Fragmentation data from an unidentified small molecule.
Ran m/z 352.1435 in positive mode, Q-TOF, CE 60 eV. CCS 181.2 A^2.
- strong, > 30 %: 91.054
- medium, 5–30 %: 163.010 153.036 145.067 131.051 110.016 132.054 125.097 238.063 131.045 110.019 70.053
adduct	[M+Na]+
formula	C18H20FN3O2
smiles	Cc1ccc(CNC(=O)NCC(=O)Nc2cc(F)ccc2C)cc1
